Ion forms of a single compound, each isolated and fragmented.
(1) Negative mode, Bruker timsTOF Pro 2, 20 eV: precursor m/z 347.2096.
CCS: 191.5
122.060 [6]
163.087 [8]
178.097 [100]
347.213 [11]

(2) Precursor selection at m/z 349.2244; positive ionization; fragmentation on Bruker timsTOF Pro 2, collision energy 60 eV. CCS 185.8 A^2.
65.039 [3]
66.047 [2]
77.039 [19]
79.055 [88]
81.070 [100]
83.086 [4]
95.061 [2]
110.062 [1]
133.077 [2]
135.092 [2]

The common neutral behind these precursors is 348.2169 from 347.2096 as [M-H]-; 348.2171 from 349.2244 as [M+H]+.
{"formula": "C18H28N4O3", "fragments": "from the [M+H]+ precursor, 83.086 C6H11+; 81.070 C6H9+; 79.055 C6H7+; 77.039 C6H5+; 65.039 C5H5+", "smiles": "CNC(=O)C1CN(C(=O)C2(CCOC)CCC2)CC1c1cnn(C)c1"}
